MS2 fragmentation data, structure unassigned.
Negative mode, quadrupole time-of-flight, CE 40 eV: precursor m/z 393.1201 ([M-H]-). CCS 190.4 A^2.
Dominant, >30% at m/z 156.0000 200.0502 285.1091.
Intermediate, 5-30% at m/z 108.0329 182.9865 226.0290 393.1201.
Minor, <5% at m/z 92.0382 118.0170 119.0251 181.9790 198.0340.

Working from [M-H]-: M = 393.1201 + 1.0073 = 394.1274 Da.
Elemental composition C15H21F3N4O3S (-3.2 ppm, RDBE 6), picked from 164 formulas within 10 ppm.
Interpretation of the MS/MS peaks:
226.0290 C8H8N3O3S-, loss of C7H12F3N
200.0502 C7H10N3O2S-, loss of C8H10F3NO
182.9865 C6H3N2O3S-, loss of C9H17F3N2
119.0251 C6H3N2O-, loss of C9H17F3N2O2S
118.0170 C6H2N2O-, loss of C9H18F3N2O2S
92.0382 C5H4N2-, loss of C10H16F3N2O3S
Substructure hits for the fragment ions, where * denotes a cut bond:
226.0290 *C(=O)Nc1ccc(S(=O)(=O)N(C)C)cn1
200.0502 *Nc1ccc(S(=O)(=O)N(C)C)cn1
182.9865 *C(=O)Nc1ccc(S(*)(=O)=O)cn1
119.0251 *C(=O)Nc1ccc(*)cn1
Matched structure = N-[5-(dimethylsulfamoyl)pyridin-2-yl]-2,2-dimethyl-3-(trifluoromethyl)pyrrolidine-1-carboxamide, C15H21F3N4O3S, CN(C)S(=O)(=O)c1ccc(NC(=O)N2CCC(C(F)(F)F)C2(C)C)nc1
